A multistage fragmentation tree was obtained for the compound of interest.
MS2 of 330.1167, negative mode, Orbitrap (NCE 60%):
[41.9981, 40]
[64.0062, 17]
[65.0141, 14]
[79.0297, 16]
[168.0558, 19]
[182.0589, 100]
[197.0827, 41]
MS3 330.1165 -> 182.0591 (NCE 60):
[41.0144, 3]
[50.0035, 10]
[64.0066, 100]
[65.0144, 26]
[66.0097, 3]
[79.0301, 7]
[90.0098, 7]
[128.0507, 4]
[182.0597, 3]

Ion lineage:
C16H14F2N5O- -(C6H8F2NO)-> C10H6N4-
Adduct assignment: [M-H]-. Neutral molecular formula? C16H15F2N5O. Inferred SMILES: Cn1nc(-c2ccccc2)c2c(NC(=O)C3CC3C(F)F)[nH]nc21.
